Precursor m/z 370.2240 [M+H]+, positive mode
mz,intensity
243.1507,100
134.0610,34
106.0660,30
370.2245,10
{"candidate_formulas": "C20H27N5O2 (+0.7 ppm), C15H30F3N5S (-1.8 ppm), C17H28FN5O3 (-2.4 ppm), C19H31NO6 (+4.3 ppm); 33 CHNOPSFCl formulas within 10 ppm", "formula": "C20H27N5O2", "name": "4-({3-cyclopropyl-2-[5-oxo-4-(propan-2-yl)-4,5-dihydro-1H-1,2,4-triazol-3-yl]pyrrolidin-1-yl}methyl)benzamide", "smiles": "CC(C)n1c(C2C(C3CC3)CCN2Cc2ccc(C(N)=O)cc2)n[nH]c1=O", "instrument": "Bruker timsTOF Pro 2", "collision_energy": "stepped 20/40/60 eV", "ccs": "191.2"}
